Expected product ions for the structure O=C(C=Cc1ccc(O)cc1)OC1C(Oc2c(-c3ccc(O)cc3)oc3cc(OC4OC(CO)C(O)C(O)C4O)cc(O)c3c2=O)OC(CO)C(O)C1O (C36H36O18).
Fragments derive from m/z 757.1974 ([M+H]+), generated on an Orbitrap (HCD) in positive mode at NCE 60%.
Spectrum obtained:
+++ > 30 %: 147.0438; 119.0489
++ 5–30 %: 287.0556; 91.0539
+ ≤ 5 %: 65.0383
